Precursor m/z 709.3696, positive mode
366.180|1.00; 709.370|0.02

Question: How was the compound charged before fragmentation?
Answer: [2M+Na]+
Question: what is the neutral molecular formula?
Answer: C19H25N3O3
Question: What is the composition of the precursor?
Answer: C38H50N6NaO6+
Question: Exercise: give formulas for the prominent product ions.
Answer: 366.180 C19H25N3NaO3+
Question: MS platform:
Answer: Bruker timsTOF Pro 2
Question: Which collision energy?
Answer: stepped 20/40/60 eV
Question: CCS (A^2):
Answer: 248.1
